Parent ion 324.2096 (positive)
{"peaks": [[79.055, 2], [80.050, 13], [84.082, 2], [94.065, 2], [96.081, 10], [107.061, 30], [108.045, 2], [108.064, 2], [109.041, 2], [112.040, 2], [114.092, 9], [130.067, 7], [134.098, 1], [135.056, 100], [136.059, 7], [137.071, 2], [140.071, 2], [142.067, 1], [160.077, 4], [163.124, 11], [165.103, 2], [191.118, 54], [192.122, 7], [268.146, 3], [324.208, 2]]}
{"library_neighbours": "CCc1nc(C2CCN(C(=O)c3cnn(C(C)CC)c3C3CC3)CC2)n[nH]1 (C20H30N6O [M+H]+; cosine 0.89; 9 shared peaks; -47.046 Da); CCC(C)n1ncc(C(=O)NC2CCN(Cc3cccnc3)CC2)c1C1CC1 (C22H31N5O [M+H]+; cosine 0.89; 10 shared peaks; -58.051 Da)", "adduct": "[M+H]+", "formula": "C17H26FN3O2", "precursor_ion": "C17H27FN3O2+", "fragments": "191.118 C11H15N2O+, 135.056 C7H7N2O+, 107.061 C6H7N2+", "diagnostic_ions": "84.082 = tetrahydropyridinium (piperidine type)", "smiles": "CC(C)Cn1ncc(C(=O)N2CCCC(F)(CO)C2)c1C1CC1", "name": "{1-[5-cyclopropyl-1-(2-methylpropyl)-1H-pyrazole-4-carbonyl]-3-fluoropiperidin-3-yl}methanol", "instrument": "Bruker timsTOF Pro 2", "collision_energy": "40 eV"}
